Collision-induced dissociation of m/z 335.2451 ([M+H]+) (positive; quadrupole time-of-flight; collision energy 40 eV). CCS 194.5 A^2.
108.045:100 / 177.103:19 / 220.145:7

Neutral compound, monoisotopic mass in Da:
334.2369
Formula:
C18H30N4O2
Q: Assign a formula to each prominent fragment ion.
220.145 C12H18N3O+, 177.103 C10H13N2O+, 108.045 C6H6NO+
Which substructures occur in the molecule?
amide; tertiary amine; piperidine
Compound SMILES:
c1(C(=O)NC2CCN(CCC(=O)NC(C)(C)C)CC2)cccn1C
Name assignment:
N-{1-[2-(tert-butylcarbamoyl)ethyl]piperidin-4-yl}-1-methyl-1H-pyrrole-2-carboxamide
